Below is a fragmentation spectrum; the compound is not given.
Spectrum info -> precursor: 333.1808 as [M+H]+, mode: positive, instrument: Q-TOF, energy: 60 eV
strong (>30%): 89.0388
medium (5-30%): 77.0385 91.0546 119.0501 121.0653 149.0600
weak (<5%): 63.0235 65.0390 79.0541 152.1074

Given [M+H]+, one obtains M = 333.1808 - 1.0073 = 332.1735 Da.
Elemental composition C18H24N2O4 (-0.3 ppm, RDBE 8), picked from 36 formulas within 10 ppm.
Explaining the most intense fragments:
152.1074 C9H14NO+, loss of C9H11NO3
149.0600 C9H9O2+, loss of C9H16N2O2
121.0653 C8H9O+, loss of C10H16N2O3
119.0501 C8H7O+, loss of C10H18N2O3
91.0546 C7H7+, loss of C11H18N2O4; benzyl/tropylium
89.0388 C7H5+, loss of C11H20N2O4
77.0385 C6H5+, loss of C12H20N2O4; phenyl
Confirmed: CNC(=O)C12CCOCC1CN(C(=O)c1cccc(COC)c1)C2 (C18H24N2O4).
Positional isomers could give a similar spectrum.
